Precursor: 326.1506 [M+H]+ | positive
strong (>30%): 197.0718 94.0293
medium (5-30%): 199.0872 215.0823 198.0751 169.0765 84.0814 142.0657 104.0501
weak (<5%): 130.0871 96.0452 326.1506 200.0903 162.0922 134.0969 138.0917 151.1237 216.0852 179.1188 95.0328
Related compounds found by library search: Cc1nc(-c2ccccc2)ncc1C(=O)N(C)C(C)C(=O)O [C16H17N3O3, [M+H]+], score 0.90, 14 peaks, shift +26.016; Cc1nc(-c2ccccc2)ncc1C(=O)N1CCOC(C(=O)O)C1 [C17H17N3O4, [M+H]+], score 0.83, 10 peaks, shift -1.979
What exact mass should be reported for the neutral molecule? 325.1426
Formula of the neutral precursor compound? C18H19N3O3
Q: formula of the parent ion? C18H20N3O3+
Annotate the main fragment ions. 215.0823 C12H11N2O2+, 199.0872 C12H11N2O+, 197.0718 C12H9N2O+, 169.0765 C11H9N2+, 94.0293 C5H4NO+
Which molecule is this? (2R)-1-(4-methyl-2-phenylpyrimidine-5-carbonyl)piperidine-2-carboxylic acid
What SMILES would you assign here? Cc1nc(-c2ccccc2)ncc1C(=O)N1CCCCC1C(=O)O
MS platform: Bruker timsTOF Pro 2
Energy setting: 40 eV
Collision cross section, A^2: 179.9
